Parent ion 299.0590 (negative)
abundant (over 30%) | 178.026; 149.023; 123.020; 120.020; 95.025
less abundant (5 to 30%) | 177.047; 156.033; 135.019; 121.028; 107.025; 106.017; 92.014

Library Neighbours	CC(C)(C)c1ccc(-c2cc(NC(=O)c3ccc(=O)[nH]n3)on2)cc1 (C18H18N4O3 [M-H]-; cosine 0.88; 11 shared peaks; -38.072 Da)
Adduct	[M-H]-
Neutral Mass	300.0659
Candidate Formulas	C13H17Cl2F3 (+1.1 ppm), C7H15ClFN6O2P (-1.3 ppm), C14H9FN4O3 (+1.4 ppm), C13H13FO7 (+5.8 ppm); 54 CHNOPSFCl formulas within 10 ppm
Formula	C14H9FN4O3
Fragments	156.033 C9H4N2O-, 123.020 C5H3N2O2-, 120.020 C5H2N3O-, 106.017 C5H2N2O-, 95.025 C4H3N2O-
Smiles	O=C(Nc1cc(-c2ccccc2F)no1)c1ccc(=O)[nH]n1
Instrument	Bruker timsTOF Pro 2
Collision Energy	40 eV
Ccs	168.9
